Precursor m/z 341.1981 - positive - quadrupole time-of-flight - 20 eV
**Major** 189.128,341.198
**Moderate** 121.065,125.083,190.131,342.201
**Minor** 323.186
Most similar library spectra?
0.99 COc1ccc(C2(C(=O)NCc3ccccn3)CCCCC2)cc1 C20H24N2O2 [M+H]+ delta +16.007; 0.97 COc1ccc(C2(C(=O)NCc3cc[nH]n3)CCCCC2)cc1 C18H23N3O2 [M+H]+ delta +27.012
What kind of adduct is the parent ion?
[M+H]+
Enter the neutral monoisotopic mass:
340.1899
Composition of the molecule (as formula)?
C19H24N4O2
Fragment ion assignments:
189.128 C13H17O+, 125.083 C5H9N4+, 121.065 C8H9O+
SMILES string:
COc1ccc(C2(C(=O)NCc3nccc(N)n3)CCCCC2)cc1
Known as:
N-[(4-aminopyrimidin-2-yl)methyl]-1-(4-methoxyphenyl)cyclohexane-1-carboxamide
